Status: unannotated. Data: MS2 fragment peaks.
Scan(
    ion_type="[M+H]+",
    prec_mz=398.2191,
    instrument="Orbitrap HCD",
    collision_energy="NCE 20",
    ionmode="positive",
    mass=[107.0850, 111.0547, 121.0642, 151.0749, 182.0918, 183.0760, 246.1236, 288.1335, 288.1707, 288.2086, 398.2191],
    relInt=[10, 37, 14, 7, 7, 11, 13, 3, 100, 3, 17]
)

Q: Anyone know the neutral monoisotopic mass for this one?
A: 397.2114
Q: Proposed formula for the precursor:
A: C21H28N5O3+
Q: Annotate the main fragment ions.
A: 288.1707 C16H22N3O2+, 246.1236 C13H16N3O2+, 121.0642 C8H9O+, 111.0547 C5H7N2O+, 107.0850 C8H11+
Q: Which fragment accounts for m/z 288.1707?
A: C16H22N3O2+
Q: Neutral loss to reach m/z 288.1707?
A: C5H6N2O
Q: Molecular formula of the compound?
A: C21H27N5O3
Q: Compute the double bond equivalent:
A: 11
Q: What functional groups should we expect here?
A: amide, pyrrolidine, pyrimidine
Q: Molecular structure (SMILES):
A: Cc1cnc(OCC23CCCC2CN(C(=O)c2ccc(=O)n(C(C)C)n2)C3)nc1
